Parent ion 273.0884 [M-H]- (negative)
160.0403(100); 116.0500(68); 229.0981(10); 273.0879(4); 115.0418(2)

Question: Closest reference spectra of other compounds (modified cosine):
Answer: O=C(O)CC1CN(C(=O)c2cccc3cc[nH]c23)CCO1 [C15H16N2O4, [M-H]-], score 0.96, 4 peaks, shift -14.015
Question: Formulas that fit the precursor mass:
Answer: C14H14N2O4 (+1.2 ppm), C12H16F2N2OS (+2.0 ppm), C15H10N6 (-3.7 ppm), C8H15N6O3P (+4.9 ppm), C7H19FN4O2S2 (+8.5 ppm); 33 CHNOPSFCl formulas within 10 ppm
Question: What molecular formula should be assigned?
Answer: C14H14N2O4
Question: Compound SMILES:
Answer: N#CCc1cccc(C(=O)N2CCOCC2C(=O)O)c1
Question: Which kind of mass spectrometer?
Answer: Bruker timsTOF Pro 2
Question: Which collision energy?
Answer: 20/40/60 eV combined
Question: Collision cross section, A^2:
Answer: 164.2
